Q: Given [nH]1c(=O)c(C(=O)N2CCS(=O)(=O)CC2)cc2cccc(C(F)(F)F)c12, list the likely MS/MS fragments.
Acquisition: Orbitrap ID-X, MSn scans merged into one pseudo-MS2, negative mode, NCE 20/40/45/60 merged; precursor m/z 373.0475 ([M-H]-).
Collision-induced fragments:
- 373.047(66) (C15H12F3N2O4S-)
- 281.054(56) (C13H8F3N2O2-)
- 255.038(16) (C11H6F3N2O2-)
- 212.033(100) (C10H5F3NO-)
- 210.037(16)
- 192.027(13) (C10H4F2NO-)
- 184.038(3) (C9H5F3N-)
- 172.020(24) (C10H3FNO-)
- 152.014(12) (C10H2NO-)
- 144.026(6)
- 124.019(14) (C9H2N-)
- 98.004(8)
- 90.986(20) (C2H3O2S-)
- 74.004(2)
- 64.970(3) (HO2S-)
- 63.962(29) (O2S-)
- 41.998(4) (CNO-)
